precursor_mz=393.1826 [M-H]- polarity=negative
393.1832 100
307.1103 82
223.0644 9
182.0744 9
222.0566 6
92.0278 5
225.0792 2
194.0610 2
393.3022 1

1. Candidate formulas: C23H26N2O4 (+1.6 ppm), C21H31O5P (-2.6 ppm), C15H30N4O6S (+3.2 ppm), C23H26F4O (-5.3 ppm); 90 CHNOPSFCl formulas within 10 ppm
2. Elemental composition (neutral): C23H26N2O4
3. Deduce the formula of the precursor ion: C23H25N2O4-
4. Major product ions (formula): 307.1103 C18H15N2O3-; 223.0644 C14H9NO2-; 222.0566 C14H8NO2-
5. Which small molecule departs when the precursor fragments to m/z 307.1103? C5H10O
6. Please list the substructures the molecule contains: amide; lactam; benzene ring
7. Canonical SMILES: O=C(Nc1cccc(CN2CCCC2=O)c1)c1ccc(OCC2CCCO2)cc1
8. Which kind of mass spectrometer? Bruker timsTOF Pro 2
9. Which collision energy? stepped 20/40/60 eV
10. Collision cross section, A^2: 215.2
